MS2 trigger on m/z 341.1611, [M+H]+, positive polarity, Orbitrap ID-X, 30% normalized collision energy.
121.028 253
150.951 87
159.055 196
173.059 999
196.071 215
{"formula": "C18H20N4O3", "smiles": "C#CCCOc1ccc(C(=O)Nc2c(C(N)=O)n[nH]c2C(C)C)cc1"}
